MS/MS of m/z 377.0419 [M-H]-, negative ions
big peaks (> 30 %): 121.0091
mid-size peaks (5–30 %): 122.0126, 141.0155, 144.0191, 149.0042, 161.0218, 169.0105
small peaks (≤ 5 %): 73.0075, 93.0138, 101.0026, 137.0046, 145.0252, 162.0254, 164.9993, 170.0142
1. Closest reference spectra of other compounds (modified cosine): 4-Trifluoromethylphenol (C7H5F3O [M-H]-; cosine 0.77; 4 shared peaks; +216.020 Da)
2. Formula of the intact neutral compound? C14H13F3N2O5S
3. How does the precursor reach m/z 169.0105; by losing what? C6H9FN2O3S
4. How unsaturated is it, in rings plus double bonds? 8
5. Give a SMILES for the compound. CCc1onc(C)c1NS(=O)(=O)c1ccc(C(=O)O)c(C(F)(F)F)c1
6. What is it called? 4-[(5-ethyl-3-methyl-1,2-oxazol-4-yl)sulfamoyl]-2-(trifluoromethyl)benzoic acid
7. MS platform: Bruker timsTOF Pro 2
8. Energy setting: 60 eV
9. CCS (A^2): 173.9
